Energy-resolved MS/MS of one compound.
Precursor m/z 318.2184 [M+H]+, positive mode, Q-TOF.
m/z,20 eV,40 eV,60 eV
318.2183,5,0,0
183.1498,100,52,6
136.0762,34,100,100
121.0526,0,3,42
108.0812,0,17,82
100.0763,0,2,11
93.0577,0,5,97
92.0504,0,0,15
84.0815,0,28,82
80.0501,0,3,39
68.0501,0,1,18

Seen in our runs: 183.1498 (C10H19N2O+) tops the low-energy scan, 136.0762 (C8H10NO+) tops the high-energy scan.
FORMULA: C18H27N3O2
SMILES: CC(C)c1[nH]ccc1C(=O)N1CCCC(N2CCCCC2=O)C1
